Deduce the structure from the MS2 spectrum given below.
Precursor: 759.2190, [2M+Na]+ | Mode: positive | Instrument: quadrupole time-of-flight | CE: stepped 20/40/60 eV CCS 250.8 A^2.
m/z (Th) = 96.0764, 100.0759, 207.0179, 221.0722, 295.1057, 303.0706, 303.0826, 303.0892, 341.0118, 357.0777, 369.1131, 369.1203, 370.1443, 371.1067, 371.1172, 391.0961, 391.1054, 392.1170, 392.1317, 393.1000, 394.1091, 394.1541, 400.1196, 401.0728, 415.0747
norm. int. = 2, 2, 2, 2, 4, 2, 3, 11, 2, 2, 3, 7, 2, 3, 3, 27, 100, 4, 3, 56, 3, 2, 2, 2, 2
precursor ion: C34H42Cl2N4NaO10+
formula: C17H21ClN2O5
smiles: CC(=O)N(CC(=O)O)CC1CN(C(=O)Cc2cccc(Cl)c2)CCO1
